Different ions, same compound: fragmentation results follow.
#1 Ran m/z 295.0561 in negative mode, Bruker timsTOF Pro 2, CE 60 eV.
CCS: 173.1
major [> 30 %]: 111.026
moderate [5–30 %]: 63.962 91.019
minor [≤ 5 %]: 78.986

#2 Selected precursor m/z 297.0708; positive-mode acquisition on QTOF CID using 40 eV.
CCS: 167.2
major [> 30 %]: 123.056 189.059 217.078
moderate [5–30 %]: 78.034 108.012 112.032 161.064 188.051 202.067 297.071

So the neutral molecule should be 296.0634 from 295.0561 as [M-H]-; 296.0635 from 297.0708 as [M+H]+.
{"formula": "C13H13FN2O3S", "fragments": "from the [M-H]- precursor, 111.026 C6H4FO-, 91.019 C6H3O-, 78.986 CH3O2S-, 63.962 O2S-", "smiles": "c1c(F)cccc1Oc1ccc(CNS(C)(=O)=O)cn1"}
